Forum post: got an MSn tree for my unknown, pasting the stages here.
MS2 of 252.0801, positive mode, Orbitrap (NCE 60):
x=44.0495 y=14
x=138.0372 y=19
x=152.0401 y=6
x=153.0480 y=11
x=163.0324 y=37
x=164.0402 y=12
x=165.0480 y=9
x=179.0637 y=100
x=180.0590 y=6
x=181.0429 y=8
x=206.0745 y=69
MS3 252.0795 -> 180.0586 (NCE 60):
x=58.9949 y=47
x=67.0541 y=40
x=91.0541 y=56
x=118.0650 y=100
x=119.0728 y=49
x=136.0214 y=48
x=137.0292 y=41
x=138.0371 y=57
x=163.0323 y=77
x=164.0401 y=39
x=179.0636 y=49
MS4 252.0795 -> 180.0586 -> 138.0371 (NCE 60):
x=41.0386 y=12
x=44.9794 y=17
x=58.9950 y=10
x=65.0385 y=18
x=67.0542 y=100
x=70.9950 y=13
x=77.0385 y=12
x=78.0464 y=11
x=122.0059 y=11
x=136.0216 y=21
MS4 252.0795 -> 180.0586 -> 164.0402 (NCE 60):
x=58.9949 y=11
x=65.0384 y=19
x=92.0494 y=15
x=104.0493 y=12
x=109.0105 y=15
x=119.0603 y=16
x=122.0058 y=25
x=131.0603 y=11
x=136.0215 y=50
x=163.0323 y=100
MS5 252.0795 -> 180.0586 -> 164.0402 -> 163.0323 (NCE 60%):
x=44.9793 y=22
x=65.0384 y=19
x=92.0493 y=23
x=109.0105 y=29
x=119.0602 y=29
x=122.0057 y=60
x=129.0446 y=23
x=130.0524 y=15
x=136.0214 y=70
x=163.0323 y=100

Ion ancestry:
C11H14N3O2S+ -(C3H4O2)-> C8H10N3S+ -(CH2N2)-> C7H8NS+
C11H14N3O2S+ -(C3H4O2)-> C8H10N3S+ -(H2N)-> C8H8N2S+ -(H)-> C8H7N2S+
1. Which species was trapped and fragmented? [M+H]+
2. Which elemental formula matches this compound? C11H13N3O2S
3. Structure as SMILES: Cc1sc2ncnc(NC(C)C(=O)O)c2c1C
